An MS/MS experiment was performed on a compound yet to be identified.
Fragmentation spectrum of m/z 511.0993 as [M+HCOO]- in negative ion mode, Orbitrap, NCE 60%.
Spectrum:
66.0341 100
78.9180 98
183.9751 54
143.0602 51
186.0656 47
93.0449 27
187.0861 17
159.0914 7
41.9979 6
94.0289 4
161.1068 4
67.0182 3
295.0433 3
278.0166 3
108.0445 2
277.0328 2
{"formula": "C23H23BrN4O2", "smiles": "Cc1cc(Br)ccc1NC(=O)C1CCN(C(=O)c2cccn2-c2cccnc2)CC1", "name": "N-(4-BROMO-2-METHYLPHENYL)-1-[1-(PYRIDIN-3-YL)-1H-PYRROLE-2-CARBONYL]PIPERIDINE-4-CARBOXAMIDE"}
